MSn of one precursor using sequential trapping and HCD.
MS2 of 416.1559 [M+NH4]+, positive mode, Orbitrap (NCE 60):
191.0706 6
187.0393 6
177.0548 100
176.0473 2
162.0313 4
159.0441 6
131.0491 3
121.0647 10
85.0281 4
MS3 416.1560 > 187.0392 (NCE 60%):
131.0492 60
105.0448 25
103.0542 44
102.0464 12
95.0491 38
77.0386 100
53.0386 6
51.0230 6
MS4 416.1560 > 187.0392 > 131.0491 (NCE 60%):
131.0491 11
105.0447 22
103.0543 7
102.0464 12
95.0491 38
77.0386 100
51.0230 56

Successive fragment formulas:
C18H26NO10+ -(C7H19NO7)-> C11H7O3+ -(C2O2)-> C9H7O+
formula	C18H22O10
class	Organooxygen compounds / Carbohydrates and carbohydrate conjugates
smiles	COc1cc2occc2c(OC2OC(CO)C(O)C(O)C2O)c1CCC(=O)O
